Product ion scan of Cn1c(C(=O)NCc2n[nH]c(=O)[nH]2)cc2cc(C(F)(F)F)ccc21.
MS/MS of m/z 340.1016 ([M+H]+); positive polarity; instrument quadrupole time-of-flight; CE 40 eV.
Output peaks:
mz: 226.0482,200.0680,198.0528,157.0264,98.0351
relative abundance: 100,2,15,34,4
